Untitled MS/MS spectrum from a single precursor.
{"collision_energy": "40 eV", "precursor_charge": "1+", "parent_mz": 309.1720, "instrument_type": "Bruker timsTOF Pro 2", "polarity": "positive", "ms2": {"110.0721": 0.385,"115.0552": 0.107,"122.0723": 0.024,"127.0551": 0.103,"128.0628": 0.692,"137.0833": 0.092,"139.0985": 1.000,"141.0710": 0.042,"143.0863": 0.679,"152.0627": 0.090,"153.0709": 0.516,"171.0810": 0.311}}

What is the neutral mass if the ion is [M+H]+? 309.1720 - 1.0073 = 308.1647 Da.
Only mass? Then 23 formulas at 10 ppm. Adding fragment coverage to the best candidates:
C18H20N4O +3.3 ppm, 100%
C8H18F2N10O +4.6 ppm, 98%
C11H17FN10 +8.3 ppm, 92%
Fragment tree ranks C18H20N4O first (+3.3 ppm, RDBE 11).
Working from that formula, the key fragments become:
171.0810 C12H11O+, loss of C6H10N4
153.0709 C12H9+, loss of C6H12N4O
143.0863 C11H11+, loss of C7H10N4O
139.0985 C6H11N4+, loss of C12H10O
137.0833 C6H9N4+, loss of C12H12O
128.0628 C10H8+, loss of C8H13N4O
127.0551 C10H7+, loss of C8H14N4O
115.0552 C9H7+, loss of C9H14N4O
110.0721 C5H8N3+, loss of C13H13NO
Candidate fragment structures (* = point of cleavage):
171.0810 *C(=O)C1CC12CCc1ccccc12
143.0863 *C1CC12CCc1ccccc12
139.0985 *N1CCC(c2nnc[nH]2)C1
137.0833 *N1CCC(c2nnc[nH]2)C1
Compound: O=C(C1CC12CCc1ccccc12)N1CCC(c2nnc[nH]2)C1; Formula: C18H20N4O
